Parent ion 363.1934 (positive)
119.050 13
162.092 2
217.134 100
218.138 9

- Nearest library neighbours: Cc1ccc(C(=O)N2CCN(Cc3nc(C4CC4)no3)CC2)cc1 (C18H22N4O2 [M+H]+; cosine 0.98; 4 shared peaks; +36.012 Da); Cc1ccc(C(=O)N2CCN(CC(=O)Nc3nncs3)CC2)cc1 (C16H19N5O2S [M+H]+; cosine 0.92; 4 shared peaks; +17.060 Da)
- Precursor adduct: [M+H]+
- Neutral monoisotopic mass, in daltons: 362.1855
- Possible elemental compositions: C20H22N6O (+1.7 ppm), C16H30N2O5S (-3.9 ppm), C25H24F2 (+4.2 ppm), C18H32FO2PS (+4.6 ppm), C20H27FN2OS (+9.1 ppm); 55 CHNOPSFCl formulas within 10 ppm
- Candidate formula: C20H22N6O
- Precursor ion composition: C20H23N6O+
- SMILES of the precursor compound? Cc1ccc(C(=O)N2CCN(Cc3nnnn3-c3ccccc3)CC2)cc1
- MS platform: Bruker timsTOF Pro 2
- Energy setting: 20 eV
- CCS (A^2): 193.4
